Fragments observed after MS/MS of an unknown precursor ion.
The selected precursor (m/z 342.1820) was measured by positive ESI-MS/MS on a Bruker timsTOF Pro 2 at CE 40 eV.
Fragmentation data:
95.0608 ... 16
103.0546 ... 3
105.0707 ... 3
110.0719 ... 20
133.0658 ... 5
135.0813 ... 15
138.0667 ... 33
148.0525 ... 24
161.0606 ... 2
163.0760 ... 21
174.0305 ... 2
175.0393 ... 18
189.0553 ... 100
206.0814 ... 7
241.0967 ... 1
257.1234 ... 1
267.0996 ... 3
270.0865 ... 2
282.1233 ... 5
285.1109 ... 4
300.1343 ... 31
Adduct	[M+H]+
Fragments	300.1343 C16H18N3O3+; 189.0553 C11H9O3+; 138.0667 C6H8N3O+
Formula	C19H23N3O3
Rdbe	10
Smiles	C(=O)(Nc1c(C)nn(C(C)C)c1C)c1oc2c(OC)cccc2c1C
